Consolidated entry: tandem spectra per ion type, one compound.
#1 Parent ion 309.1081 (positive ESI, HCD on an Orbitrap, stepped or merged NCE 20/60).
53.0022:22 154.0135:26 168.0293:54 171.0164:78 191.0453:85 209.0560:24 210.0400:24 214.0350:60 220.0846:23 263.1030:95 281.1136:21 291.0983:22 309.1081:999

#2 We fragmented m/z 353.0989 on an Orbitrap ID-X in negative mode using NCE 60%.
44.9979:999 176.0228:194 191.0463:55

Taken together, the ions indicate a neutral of 308.1008 from 309.1081 as [M+H]+, 308.1007 from 353.0989 as [M+HCOO]-.
formula	C14H16N2O6
fragments	from the [M+H]+ precursor, 263.1030 C13H15N2O4+, 191.0453 C9H7N2O3+, 168.0293 C7H6NO4+
smiles	COc1c2n(cc(C(=O)O)c1=O)CC1OCCC(C)N1C2=O
